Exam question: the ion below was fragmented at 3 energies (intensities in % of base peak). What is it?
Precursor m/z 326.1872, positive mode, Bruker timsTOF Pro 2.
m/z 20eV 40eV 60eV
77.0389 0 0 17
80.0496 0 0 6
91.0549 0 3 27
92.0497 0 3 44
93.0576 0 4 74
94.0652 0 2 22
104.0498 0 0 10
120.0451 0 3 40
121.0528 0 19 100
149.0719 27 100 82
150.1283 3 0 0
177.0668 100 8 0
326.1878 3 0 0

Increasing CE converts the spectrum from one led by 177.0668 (C9H9N2O2+) to one led by 121.0528 (C7H7NO+).
Adduct: [M+H]+
Fragments: 177.0668 C9H9N2O2+, 149.0719 C8H9N2O+, 121.0528 C7H7NO+, 120.0451 C7H6NO+, 94.0652 C6H8N+, 93.0576 C6H7N+, 92.0497 C6H6N+, 77.0389 C6H5+
Formula: C19H23N3O2
Smiles: c1ccc(C(C)(C)CNC(=O)Cn2nc(C3CC3)ccc2=O)cc1
